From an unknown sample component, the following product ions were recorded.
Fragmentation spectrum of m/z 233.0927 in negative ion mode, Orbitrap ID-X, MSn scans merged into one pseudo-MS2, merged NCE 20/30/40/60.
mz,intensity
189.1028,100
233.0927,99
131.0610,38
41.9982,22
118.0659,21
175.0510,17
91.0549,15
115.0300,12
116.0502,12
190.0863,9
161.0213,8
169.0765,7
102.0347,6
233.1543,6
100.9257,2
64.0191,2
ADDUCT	[M-H]-
PRECURSOR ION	C12H13N2O3-
FRAGMENTS	189.1028 C11H13N2O-; 175.0510 C9H7N2O2-; 131.0610 C8H7N2-; 118.0659 C8H8N-; 41.9982 CNO-
NEUTRAL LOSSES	CO2 (carbon dioxide) to 189.1028
FORMULA	C12H14N2O3
SMILES	O=C(O)CN1CCC(c2ccccc2)NC1=O
